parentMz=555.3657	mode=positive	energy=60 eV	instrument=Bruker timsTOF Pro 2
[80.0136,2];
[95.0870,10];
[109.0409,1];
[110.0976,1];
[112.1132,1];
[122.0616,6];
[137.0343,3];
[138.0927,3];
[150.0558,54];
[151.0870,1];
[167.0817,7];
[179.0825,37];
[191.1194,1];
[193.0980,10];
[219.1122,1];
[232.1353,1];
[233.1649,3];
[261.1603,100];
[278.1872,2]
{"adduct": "[2M+H]+", "formula": "C15H23N3O2", "precursor_ion": "C30H47N6O4+", "name": "1-[1-(4,5,6,7-tetrahydro-2,1-benzoxazole-3-carbonyl)piperidin-4-yl]ethan-1-amine", "smiles": "CC(N)C1CCN(C(=O)c2onc3c2CCCC3)CC1"}
